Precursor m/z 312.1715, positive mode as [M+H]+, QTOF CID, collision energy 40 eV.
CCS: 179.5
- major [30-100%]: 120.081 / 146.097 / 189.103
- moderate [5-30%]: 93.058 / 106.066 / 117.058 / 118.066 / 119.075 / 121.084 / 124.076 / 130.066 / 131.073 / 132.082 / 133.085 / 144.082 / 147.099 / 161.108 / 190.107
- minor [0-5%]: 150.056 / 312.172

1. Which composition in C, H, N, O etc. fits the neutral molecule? C18H21N3O2
2. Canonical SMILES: O=C(c1noc2c1CCCC2)N1CCCC(c2ccncc2)C1
